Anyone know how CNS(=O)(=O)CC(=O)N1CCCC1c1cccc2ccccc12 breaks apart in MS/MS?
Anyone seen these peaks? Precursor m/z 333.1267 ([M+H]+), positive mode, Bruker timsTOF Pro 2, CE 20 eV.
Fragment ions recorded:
- Big peaks [> 30 %]: 70.065 181.102 205.064 222.128 302.085
- Mid-size peaks [5–30 %]: 333.127
